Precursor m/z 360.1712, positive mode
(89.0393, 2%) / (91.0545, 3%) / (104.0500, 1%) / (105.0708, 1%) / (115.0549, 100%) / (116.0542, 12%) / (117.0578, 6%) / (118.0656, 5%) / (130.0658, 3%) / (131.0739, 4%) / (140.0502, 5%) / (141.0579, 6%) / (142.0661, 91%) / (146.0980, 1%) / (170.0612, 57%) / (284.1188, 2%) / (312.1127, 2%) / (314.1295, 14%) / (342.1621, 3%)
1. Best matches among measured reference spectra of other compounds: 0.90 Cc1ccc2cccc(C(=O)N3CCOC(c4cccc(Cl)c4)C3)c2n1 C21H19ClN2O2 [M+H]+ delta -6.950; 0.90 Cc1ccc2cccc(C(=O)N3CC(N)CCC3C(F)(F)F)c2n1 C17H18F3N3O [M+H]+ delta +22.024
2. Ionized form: [M+H]+
3. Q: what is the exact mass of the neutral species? 359.1634
4. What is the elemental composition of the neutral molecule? C22H21N3O2
5. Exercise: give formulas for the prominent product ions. 314.1295 C20H16N3O+, 170.0612 C11H8NO+, 142.0661 C10H8N+, 141.0579 C10H7N+, 140.0502 C10H6N+, 118.0656 C8H8N+, 117.0578 C8H7N+, 115.0549 C9H7+
6. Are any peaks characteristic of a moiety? 91.0545 = benzyl/tropylium
7. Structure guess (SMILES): CCN1C(=O)CCc2cc(NC(=O)c3cccc4ccc(C)nc34)ccc21
8. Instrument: Bruker timsTOF Pro 2
9. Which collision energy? 60 eV
10. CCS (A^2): 196.1
